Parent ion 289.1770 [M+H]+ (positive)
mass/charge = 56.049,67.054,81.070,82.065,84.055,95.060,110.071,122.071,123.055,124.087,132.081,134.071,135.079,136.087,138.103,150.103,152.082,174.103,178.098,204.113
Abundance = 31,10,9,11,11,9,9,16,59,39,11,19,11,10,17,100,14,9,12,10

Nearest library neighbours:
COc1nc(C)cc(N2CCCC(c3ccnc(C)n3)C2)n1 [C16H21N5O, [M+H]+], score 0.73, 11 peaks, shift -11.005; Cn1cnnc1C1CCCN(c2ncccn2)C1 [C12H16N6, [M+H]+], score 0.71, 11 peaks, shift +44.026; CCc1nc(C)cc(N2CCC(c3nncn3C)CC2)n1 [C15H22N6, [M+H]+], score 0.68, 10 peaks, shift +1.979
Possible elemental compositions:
C14H20N6O (-0.5 ppm), C14H28N2S2 (+1.2 ppm), C16H23F3O (-1.3 ppm), C9H20F4N6 (+4.0 ppm), C11H21FN6O2 (-4.4 ppm); 7 CHNOPSFCl formulas within 5 ppm
Molecular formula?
C14H20N6O
Functional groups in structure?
methoxy; piperidine; pyrimidine
2D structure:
COc1nc(C)cc(N2CCC(c3nncn3C)CC2)n1
MS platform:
Orbitrap ID-X
Collision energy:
60% (normalized)
